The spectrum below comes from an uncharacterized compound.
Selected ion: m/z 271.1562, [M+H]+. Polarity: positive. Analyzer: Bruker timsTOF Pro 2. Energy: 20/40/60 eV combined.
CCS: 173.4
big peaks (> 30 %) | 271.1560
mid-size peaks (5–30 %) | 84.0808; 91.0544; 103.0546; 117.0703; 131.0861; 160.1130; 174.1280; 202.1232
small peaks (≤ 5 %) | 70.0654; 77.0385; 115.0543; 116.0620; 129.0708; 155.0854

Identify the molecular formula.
C15H18N4O
Please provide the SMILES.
O=C(Cn1cncn1)N1CCC(c2ccccc2)CC1
Compound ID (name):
1-(4-phenylpiperidin-1-yl)-2-(1H-1,2,4-triazol-1-yl)ethan-1-one
